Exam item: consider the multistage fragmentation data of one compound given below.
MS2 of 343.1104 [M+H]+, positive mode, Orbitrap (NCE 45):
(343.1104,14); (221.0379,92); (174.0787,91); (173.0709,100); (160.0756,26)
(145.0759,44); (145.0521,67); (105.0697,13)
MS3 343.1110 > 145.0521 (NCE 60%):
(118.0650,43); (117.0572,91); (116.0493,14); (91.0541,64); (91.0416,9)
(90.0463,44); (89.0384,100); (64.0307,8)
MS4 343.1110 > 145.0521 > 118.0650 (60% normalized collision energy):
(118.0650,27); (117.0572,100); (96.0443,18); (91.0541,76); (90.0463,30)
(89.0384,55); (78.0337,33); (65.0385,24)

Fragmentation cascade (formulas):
C18H19N2O3S+ -(C9H12NO2S)-> C9H7NO+
- Neutral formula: C18H18N2O3S
- Can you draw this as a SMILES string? Cc1cccc(CS(=O)(=O)NCc2ccc(-c3ccco3)nc2)c1
